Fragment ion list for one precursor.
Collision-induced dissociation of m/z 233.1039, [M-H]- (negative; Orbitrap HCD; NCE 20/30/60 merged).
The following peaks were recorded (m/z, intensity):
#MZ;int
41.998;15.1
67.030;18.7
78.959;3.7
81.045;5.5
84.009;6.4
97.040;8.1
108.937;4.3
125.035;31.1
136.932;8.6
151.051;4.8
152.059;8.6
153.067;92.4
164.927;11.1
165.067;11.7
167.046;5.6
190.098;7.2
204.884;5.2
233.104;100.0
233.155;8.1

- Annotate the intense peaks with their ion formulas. 153.067 C7H9N2O2-; 125.035 C5H5N2O2-; 67.030 C3H3N2-
- Formula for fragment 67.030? C3H3N2-
- Motif-indicating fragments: 41.998 = cyanate
- Write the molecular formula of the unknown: C11H14N4O2
- Unsaturation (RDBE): 7
- Compound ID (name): Cyclo(his-pro)
- Which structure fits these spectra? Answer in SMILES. O=C1NC(Cc2cnc[nH]2)C(=O)N2CCCC12
